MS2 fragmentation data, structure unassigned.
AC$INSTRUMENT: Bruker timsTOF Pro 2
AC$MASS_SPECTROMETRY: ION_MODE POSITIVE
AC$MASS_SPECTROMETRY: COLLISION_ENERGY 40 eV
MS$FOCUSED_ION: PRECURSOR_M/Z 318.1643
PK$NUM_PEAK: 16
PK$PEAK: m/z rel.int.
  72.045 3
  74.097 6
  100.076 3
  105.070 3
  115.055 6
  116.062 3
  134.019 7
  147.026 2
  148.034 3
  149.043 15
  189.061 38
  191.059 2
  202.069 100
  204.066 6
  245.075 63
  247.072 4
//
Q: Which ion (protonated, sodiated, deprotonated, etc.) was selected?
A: [M+H]+
Q: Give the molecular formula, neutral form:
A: C17H23N3OS
Q: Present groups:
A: urea; benzene ring; thiazole
Q: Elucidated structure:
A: CCN(CC)C(=O)NCCc1nc(-c2ccccc2)c(C)s1
